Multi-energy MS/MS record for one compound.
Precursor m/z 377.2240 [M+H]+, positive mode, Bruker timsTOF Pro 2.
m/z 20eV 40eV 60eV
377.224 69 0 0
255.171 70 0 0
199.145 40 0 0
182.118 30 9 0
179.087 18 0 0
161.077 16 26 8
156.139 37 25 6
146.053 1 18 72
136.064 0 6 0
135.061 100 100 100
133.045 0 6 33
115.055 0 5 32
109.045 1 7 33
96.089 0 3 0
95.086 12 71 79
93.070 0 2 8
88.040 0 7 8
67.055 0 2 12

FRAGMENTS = 255.171 C13H23N2O3+; 199.145 C10H19N2O2+; 182.118 C10H16NO2+; 179.087 C11H12FO+; 161.077 C11H10F+; 156.139 C9H18NO+; 146.053 C10H7F+; 135.061 C9H8F+
FORMULA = C21H29FN2O3
NAME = N-[2-(4-fluorophenyl)oxan-4-yl]-7-oxa-10-azaspiro[4.6]undecane-10-carboxamide
SMILES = O=C(NC1CCOC(c2ccc(F)cc2)C1)N1CCOCC2(CCCC2)C1
